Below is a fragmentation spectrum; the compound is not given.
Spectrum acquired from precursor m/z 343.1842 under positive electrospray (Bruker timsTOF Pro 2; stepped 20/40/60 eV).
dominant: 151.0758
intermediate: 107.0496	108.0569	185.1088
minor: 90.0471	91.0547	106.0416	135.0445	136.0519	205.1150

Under [M+H]+, neutral M equals 343.1842 - 1.0073 = 342.1769 Da.
Formula: C17H24F2N2O3, +4.2 ppm, RDBE 6 (one of 44 candidates at 10 ppm).
Annotated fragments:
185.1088 C9H14FN2O+, loss of C8H11FO2
151.0758 C9H11O2+, loss of C8H14F2N2O
135.0445 C8H7O2+, loss of C9H18F2N2O
108.0569 C7H8O+, loss of C10H17F2N2O2
107.0496 C7H7O+, loss of C10H18F2N2O2; hydroxybenzyl
91.0547 C7H7+, loss of C10H18F2N2O3; benzyl/tropylium
Interpreted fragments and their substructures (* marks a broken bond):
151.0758 *Cc1ccc(OC)c(OC)c1
135.0445 *c1ccc(OC)c(OC)c1
Name: 1-[(4,4-difluorocyclohexyl)methyl]-3-[(3,4-dimethoxyphenyl)methyl]urea; Formula: C17H24F2N2O3; SMILES: COc1ccc(CNC(=O)NCC2CCC(F)(F)CC2)cc1OC
